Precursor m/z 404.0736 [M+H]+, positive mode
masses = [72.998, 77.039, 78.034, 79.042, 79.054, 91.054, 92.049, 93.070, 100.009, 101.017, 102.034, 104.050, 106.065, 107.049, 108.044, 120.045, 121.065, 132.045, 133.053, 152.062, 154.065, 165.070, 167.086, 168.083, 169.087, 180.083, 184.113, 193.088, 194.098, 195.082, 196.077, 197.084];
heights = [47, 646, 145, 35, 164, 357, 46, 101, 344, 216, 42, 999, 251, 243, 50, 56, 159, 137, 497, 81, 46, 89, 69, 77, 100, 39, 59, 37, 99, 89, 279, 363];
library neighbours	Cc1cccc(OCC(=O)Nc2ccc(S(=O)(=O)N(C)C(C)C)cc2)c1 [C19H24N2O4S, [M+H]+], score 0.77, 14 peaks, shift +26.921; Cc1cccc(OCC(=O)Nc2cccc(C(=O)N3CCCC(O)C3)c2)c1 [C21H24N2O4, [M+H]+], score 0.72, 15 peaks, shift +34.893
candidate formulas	C18H17N3O4S2 (+0.7 ppm), C12H23Cl2N5O2S2 (-1.7 ppm), C10H14Cl2F3N9O (+3.2 ppm), C11H14FN9O3S2 (+4.5 ppm), C18H20ClF2NOS2 (+5.0 ppm); 210 CHNOPSFCl formulas within 10 ppm
formula	C18H17N3O4S2
fragments	133.053 C8H7NO+, 104.050 C7H6N+, 77.039 C6H5+
smiles	Cc1ccc(OCC(=O)Nc2ccc(S(=O)(=O)Nc3nccs3)cc2)cc1
instrument	Bruker timsTOF Pro 2
collision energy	60 eV
ccs	205.8
